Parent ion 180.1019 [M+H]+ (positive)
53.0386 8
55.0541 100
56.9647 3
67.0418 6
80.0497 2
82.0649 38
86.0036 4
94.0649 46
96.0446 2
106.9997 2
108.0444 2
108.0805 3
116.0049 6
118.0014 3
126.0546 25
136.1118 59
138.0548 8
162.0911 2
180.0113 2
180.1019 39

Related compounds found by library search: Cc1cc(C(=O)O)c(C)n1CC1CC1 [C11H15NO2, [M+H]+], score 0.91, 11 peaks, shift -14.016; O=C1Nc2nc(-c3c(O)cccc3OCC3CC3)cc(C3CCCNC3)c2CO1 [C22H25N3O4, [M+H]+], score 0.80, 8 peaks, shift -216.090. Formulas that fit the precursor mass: C10H13NO2 (0.0 ppm), C5H14ClN5 (+4.7 ppm). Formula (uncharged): C10H13NO2. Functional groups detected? carboxylic acid. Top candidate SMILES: Cc1c(C(=O)O)ccn1CC1CC1. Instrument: Orbitrap ID-X. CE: merged NCE 20/30/60.
